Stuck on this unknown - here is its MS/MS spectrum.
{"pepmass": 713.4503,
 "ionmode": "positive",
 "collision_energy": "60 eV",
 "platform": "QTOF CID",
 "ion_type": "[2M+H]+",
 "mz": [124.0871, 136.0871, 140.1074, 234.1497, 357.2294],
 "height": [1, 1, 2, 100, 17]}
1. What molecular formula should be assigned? C20H28N4O2
2. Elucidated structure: O(CC1CN(Cc2nnc(C3CC3)n2C)CC(C)(C)O1)c1ccccc1
3. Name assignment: 4-[(5-cyclopropyl-4-methyl-4H-1,2,4-triazol-3-yl)methyl]-2,2-dimethyl-6-(phenoxymethyl)morpholine
